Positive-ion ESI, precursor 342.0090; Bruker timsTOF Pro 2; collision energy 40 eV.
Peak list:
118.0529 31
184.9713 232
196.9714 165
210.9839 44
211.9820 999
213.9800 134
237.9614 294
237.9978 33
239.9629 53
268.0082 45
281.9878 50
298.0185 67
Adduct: [M+H]+
Fragments: 298.0185 C11H13BrN3O2+, 281.9878 C10H9BrN3O2+, 268.0082 C10H11BrN3O+, 237.9978 C9H9BrN3+, 237.9614 C8H5BrN3O+, 211.9820 C7H7BrN3+, 196.9714 C7H6BrN2+, 118.0529 C7H6N2+
Formula: C12H12BrN3O4
Rdbe: 8
Groups: carboxylic acid, amide, methoxy, pyridine, imidazole, aryl bromide
Smiles: COC(C)(C(=O)O)C(=O)Nc1cnc2cc(Br)ccn12
